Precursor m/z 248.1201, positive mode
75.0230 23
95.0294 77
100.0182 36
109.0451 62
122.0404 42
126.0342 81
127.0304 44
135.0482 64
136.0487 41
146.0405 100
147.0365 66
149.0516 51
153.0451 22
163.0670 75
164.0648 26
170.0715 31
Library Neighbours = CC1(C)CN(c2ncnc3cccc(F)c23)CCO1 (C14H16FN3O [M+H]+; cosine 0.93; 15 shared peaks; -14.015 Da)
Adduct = [M+H]+
Candidate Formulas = C15H18ClN (+0.2 ppm), C13H14FN3O (+3.0 ppm), C11H19FNO2P (-3.7 ppm), C7H16F3N3O3 (-6.3 ppm); 11 CHNOPSFCl formulas within 10 ppm
Formula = C13H14FN3O
Name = 5-fluoro-4-(2-methylmorpholin-4-yl)quinazoline
Smiles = CC1CN(c2ncnc3cccc(F)c23)CCO1
Instrument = Bruker timsTOF Pro 2
Collision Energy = 60 eV
Ccs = 150.4
